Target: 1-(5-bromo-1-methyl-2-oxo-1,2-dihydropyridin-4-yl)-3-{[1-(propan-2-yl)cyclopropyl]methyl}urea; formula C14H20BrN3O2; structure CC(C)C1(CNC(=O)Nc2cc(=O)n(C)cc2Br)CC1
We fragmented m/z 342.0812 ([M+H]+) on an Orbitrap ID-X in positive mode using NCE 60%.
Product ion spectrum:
80.049 28, 81.057 36, 95.060 32, 96.068 175, 123.055 22, 124.063 170, 160.971 20, 161.955 80, 187.958 27, 202.981 999, 228.961 61
